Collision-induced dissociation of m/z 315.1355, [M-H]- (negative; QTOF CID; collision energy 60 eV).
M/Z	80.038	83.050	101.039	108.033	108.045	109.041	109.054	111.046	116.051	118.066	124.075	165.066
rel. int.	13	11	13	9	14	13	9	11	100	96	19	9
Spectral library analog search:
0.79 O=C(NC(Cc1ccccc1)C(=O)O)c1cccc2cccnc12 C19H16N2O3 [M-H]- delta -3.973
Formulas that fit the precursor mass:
C17H20N2O4 (+1.5 ppm), C9H25ClN6O2S (-6.5 ppm), C12H26FO6P (-7.4 ppm), C17H21ClN4 (-8.5 ppm); 47 CHNOPSFCl formulas within 10 ppm
Best-fit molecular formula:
C17H20N2O4
Precursor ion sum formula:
C17H19N2O4-
Can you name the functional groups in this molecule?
carboxylic acid, amide, benzene ring
SMILES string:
Cc1noc(C(C)C)c1C(=O)NC(Cc1ccccc1)C(=O)O
